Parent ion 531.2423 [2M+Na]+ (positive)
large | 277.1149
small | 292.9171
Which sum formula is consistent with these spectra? C12H18N2O4
Which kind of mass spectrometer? Bruker timsTOF Pro 2
CE: 20 eV
Collision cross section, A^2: 229.4
